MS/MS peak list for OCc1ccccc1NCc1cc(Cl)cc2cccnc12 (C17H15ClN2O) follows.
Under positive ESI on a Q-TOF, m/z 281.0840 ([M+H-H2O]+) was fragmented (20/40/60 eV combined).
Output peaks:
281.0838 | 999 "C17H14ClN2+"
279.0673 | 70
266.0593 | 69 "C16H11ClN2+"
264.0549 | 50 "C17H11ClN+"
245.1071 | 135 "C17H13N2+"
244.0995 | 55 "C17H12N2+"
243.0914 | 53
231.0924 | 66 "C16H11N2+"
189.0246 | 43
188.0268 | 68
176.0266 | 297 "C10H7ClN+"
164.0267 | 62 "C9H7ClN+"
141.0577 | 306 "C10H7N+"
140.0494 | 38 "C10H6N+"
128.0498 | 40 "C9H6N+"
118.0650 | 66 "C8H8N+"
91.0542 | 137 "C7H7+"
